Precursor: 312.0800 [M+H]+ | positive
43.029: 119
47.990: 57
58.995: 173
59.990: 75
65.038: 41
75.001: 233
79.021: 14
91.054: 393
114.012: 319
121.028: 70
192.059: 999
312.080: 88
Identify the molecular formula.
C16H13N3O2S
Groups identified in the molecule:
amide; phenol; benzene ring
Annotated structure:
O=C(Nc1nnc(Cc2ccccc2)s1)c1ccccc1O
Which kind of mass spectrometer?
Orbitrap ID-X, MSn scans merged into one pseudo-MS2
Which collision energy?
merged NCE 20/30/40/60
